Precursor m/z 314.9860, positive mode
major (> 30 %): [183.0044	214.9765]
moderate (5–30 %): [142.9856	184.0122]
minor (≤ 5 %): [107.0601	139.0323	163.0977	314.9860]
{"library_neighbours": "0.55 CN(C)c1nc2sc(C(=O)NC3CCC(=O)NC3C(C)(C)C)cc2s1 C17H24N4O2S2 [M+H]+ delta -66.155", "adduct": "[M+H]+", "formula": "C10H10N4S4", "fragments": "214.9765 C7H7N2S3+, 184.0122 C7H8N2S2+, 183.0044 C7H7N2S2+", "groups": "thioether; alkyne", "name": "2-methyl-5-({4-[(5-methyl-1,3,4-thiadiazol-2-yl)sulfanyl]-2-butynyl}sulfanyl)-1,3,4-thiadiazole", "smiles": "Cc1nnc(SCC#CCSc2nnc(C)s2)s1", "instrument": "Orbitrap ID-X", "collision_energy": "NCE 15"}
